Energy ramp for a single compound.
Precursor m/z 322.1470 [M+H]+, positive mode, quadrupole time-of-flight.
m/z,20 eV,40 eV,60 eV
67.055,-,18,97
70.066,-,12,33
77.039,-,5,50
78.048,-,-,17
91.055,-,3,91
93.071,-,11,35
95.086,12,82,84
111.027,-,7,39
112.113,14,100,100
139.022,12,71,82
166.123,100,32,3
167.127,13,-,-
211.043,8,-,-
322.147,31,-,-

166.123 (C10H16NO+) dominates at low energy and 112.113 (C7H14N+) at high energy.
1. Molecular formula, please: C17H23NO3S
2. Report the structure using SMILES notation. Cc1ccc(S(=O)(=O)CCC(=O)NC(C2CC2)C2CC2)cc1
